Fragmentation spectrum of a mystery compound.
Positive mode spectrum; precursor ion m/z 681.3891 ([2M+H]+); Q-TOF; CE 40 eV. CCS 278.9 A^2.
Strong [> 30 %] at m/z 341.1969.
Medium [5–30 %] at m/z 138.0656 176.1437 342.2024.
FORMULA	C19H24N4O2
SMILES	CCn1cc(NC(=O)C(=O)N2CCCC2c2cccc(C)c2C)cn1
